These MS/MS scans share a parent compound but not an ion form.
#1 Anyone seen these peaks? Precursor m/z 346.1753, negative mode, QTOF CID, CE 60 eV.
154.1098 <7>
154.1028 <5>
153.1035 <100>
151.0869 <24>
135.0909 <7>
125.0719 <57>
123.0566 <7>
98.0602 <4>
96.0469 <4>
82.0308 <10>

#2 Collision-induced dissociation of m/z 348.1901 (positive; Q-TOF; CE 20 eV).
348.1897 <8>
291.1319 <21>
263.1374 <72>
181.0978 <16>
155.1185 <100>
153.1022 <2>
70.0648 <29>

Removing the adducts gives 347.1826 from 346.1753 as [M-H]-; 347.1828 from 348.1901 as [M+H]+.
Write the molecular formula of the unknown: C16H24F3N3O2. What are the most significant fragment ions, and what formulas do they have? from the [M-H]- precursor, 153.1035 C8H13N2O-; 151.0869 C8H11N2O-; 135.0909 C8H11N2-; 125.0719 C6H9N2O-; 123.0566 C6H7N2O-. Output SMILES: O=C(NC1CC1)C1CCCN1C(=O)NC(C1CCCC1)C(F)(F)F.
